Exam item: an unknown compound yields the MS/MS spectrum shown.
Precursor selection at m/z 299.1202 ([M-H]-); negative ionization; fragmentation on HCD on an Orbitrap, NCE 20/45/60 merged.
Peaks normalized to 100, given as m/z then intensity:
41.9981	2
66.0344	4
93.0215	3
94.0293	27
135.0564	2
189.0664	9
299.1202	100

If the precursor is [M-H]-, then M = 299.1202 + 1.0073 = 300.1275 Da.
Accurate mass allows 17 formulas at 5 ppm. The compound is C17H17FN2O2 (+0.2 ppm, 10 rings plus double bonds).
Main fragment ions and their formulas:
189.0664 C10H9N2O2-, loss of C7H7F
94.0293 C5H4NO-, loss of C12H12FNO
66.0344 C4H4N-, loss of C13H12FNO2
The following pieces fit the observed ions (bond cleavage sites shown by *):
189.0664 *C1CCN(C(=O)c2cc[nH]c(=O)c2)C1
94.0293 *c1cc[nH]c(=O)c1
66.0344 *C1CCN(*)C1
Compound: O=C(c1cc[nH]c(=O)c1)N1CCC(Cc2ccc(F)cc2)C1; Formula: C17H17FN2O2
